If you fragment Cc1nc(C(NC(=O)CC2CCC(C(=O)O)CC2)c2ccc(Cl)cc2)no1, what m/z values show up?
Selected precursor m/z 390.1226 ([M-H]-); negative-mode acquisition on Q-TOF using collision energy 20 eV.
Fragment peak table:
#MZ|norm. int. %|Ion
390.124|88|C19H21ClN3O4-
363.111|15|C18H20ClN2O4-
348.112|13|C17H19ClN3O3-
331.088|100|C17H16ClN2O3-
330.103|66|C17H17ClN3O2-
321.103|9|
320.107|6|
306.089|6|
304.076|51|
293.095|4|C16H18ClO3-
287.097|8|
249.032|40|
226.108|5|
222.044|60|C10H9ClN3O-
195.033|25|C9H8ClN2O-
184.098|46|C9H14NO3-
167.072|24|C9H11O3-
166.087|9|C9H12NO2-
123.081|4|C8H11O-
83.026|82|C3H3N2O-
CCS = 191.1
